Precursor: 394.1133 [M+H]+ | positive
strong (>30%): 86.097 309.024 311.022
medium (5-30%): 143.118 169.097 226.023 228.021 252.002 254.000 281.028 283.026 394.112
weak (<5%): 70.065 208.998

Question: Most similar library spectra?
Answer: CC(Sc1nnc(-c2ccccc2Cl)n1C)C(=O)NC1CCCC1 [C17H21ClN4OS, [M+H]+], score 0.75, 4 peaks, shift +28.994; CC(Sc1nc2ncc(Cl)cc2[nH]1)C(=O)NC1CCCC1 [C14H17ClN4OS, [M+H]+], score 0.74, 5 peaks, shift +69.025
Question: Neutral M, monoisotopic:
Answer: 393.1052
Question: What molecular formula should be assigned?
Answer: C18H24BrN3O2
Question: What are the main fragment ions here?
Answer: 309.024 C13H14BrN2O2+, 281.028 C12H14BrN2O+, 252.002 C11H11BrNO+, 169.097 C8H13N2O2+, 86.097 C5H12N+
Question: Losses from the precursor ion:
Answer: C5H11N (piperidine) to 309.024
Question: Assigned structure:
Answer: O=C(CNC(=O)N1CCCC1c1ccc(Br)cc1)N1CCCCC1
Question: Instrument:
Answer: Bruker timsTOF Pro 2
Question: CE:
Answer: 20 eV
Question: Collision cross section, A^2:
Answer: 186.3
